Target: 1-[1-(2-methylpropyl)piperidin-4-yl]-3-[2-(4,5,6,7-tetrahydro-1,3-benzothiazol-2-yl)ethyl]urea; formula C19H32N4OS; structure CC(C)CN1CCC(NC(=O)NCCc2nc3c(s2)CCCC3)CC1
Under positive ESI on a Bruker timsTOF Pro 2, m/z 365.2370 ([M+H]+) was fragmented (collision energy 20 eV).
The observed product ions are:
[[157.170,0.04] [C9H21N2+] [183.096,0.41] [C9H15N2S+] [183.150,1.00] [C10H19N2O+] [185.092,0.03] [209.074,0.10] [C10H13N2OS+] [365.237,0.40] [C19H33N4OS+]]
CCS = 193.7
